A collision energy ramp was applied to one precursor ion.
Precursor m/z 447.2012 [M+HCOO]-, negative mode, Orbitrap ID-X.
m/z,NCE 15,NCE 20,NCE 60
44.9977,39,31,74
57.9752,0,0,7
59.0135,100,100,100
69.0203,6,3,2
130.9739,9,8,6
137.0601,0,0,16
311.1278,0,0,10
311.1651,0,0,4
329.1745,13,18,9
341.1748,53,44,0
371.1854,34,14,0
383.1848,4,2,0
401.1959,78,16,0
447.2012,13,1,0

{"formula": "C23H30O6", "smiles": "CC(=O)OCC(=O)C1(O)CCC2C3CCC4=CC(=O)CCC4(C)C3C(=O)CC21C", "name": "Cortisone acetate"}
